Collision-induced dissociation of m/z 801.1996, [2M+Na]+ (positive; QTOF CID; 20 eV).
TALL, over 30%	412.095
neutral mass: 389.1045
formula: C18H19N3O5S
